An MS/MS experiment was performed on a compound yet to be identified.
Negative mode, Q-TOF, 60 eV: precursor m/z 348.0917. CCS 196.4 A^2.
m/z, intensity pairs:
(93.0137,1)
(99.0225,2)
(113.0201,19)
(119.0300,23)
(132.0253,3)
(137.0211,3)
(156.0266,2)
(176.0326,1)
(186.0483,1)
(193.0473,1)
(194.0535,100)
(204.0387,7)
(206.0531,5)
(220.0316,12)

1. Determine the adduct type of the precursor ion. [M-H]-
2. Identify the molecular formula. C15H13F2N5O3
3. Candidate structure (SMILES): c1(F)c(F)cccc1-c1cc(NC(=O)COCc2nc(C)no2)[nH]n1
4. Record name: N-[3-(2,3-difluorophenyl)-1H-pyrazol-5-yl]-2-[(3-methyl-1,2,4-oxadiazol-5-yl)methoxy]acetamide
